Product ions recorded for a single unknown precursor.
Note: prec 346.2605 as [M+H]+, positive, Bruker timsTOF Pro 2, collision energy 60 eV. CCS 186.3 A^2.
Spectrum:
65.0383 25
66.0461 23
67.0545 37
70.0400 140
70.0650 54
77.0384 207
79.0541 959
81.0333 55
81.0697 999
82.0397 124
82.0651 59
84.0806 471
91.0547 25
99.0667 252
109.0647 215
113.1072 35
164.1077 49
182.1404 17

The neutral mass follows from [M+H]+ as 346.2605 - 1.0073 = 345.2532 Da.
Against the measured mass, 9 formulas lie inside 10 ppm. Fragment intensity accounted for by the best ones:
C19H31N5O +1.1 ppm, 100%
C16H32FN5O2 -2.3 ppm, 94%
C17H36N3O2P -3.7 ppm, 92%
C16H35N5OS -8.7 ppm, 92%
C19H36FNOS +8.9 ppm, 91%
C19H31N5O (+1.1 ppm, RDBE 7) gives the best fit to the product ions.
The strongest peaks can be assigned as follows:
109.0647 C7H9O+, loss of C12H23N5
99.0667 C3H7N4+, loss of C16H25NO
84.0806 C5H10N+, loss of C14H22N4O; tetrahydropyridinium (piperidine type)
82.0651 C5H8N+, loss of C14H24N4O
82.0397 C3H4N3+, loss of C16H28N2O
81.0697 C6H9+, loss of C13H23N5O
79.0541 C6H7+, loss of C13H25N5O
77.0384 C6H5+, loss of C13H27N5O
70.0400 C2H4N3+, loss of C17H28N2O
Fragment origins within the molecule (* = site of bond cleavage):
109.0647 *C(=O)C1CC12CCC2
99.0667 *NCc1ncnn1*
84.0806 *C1CCN(*)CC1
82.0651 *C1CCN(*)CC1
We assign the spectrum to N-[(1-tert-butyl-1H-1,2,4-triazol-5-yl)methyl]-1-{spiro[2.3]hexane-1-carbonyl}piperidin-4-amine, formula C19H31N5O, SMILES CC(C)(C)n1ncnc1CNC1CCN(C(=O)C2CC23CCC3)CC1.
